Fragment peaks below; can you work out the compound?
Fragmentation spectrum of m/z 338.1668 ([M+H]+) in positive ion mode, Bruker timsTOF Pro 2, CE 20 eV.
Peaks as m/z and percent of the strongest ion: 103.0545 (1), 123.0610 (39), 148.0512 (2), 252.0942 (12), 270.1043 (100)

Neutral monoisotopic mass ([M+H]+): 338.1668 - 1.0073 = 337.1595 Da
Elemental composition C20H20FN3O (+1.4 ppm, RDBE 12), picked from 37 formulas within 10 ppm.
Diagnostic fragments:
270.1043 C15H13FN3O+, loss of C5H8
252.0942 C15H11FN3+, loss of C5H10O
123.0610 C8H8F+, loss of C12H13N3O
Taken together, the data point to 5-cyano-N-cyclopentyl-N-[2-(3-fluorophenyl)ethyl]pyridine-2-carboxamide (C20H20FN3O; N#Cc1ccc(C(=O)N(CCc2cccc(F)c2)C2CCCC2)nc1).
